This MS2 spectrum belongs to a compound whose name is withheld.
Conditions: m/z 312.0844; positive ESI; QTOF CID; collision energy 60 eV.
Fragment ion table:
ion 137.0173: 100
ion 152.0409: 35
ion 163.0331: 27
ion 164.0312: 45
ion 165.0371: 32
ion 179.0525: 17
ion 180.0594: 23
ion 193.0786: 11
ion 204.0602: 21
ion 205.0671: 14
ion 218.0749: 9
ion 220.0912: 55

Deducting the [M+H]+ adduct from the precursor gives 312.0844 - 1.0073 = 311.0771 Da.
59 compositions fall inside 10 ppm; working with C13H17N3O2S2 (+2.9 ppm; RDBE 7).
Fragment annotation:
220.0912 C11H14N3S+, loss of C2H4O2S
204.0602 C10H10N3S+, loss of C3H8O2S
180.0594 C8H10N3S+, loss of C5H8O2S
163.0331 C8H7N2S+, loss of C5H11NO2S
137.0173 C6H5N2S+, loss of C7H13NO2S
Pieces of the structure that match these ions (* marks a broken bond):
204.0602 *C(*)CNc1ncnc2sc(CC)cc12
180.0594 *Nc1ncnc2sc(CC)cc12
163.0331 *c1ncnc2sc(CC)cc12
137.0173 *c1cc2c(*)ncnc2s1
In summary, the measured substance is CCc1cc2c(NCC3CCS(=O)(=O)C3)ncnc2s1, of composition C13H17N3O2S2.
